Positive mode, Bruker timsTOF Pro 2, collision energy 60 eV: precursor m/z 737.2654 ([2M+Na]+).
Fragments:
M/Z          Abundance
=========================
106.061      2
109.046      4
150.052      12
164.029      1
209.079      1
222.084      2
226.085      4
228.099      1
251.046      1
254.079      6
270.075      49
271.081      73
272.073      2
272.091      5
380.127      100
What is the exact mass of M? 357.1376
Which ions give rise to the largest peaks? 380.127 C20H20FNNaO4+, 254.079 C13H13NNaO3+, 150.052 C6H9NNaO2+
Looking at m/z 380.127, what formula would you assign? C20H20FNNaO4+
Molecular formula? C20H20FNO4
Functional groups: carboxylic acid; amide; benzene ring; piperidine; aryl fluoride
Structure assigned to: 1-{2-[(4-fluorophenyl)methoxy]benzoyl}piperidine-4-carboxylic acid
Structure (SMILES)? O=C(O)C1CCN(C(=O)c2ccccc2OCc2ccc(F)cc2)CC1
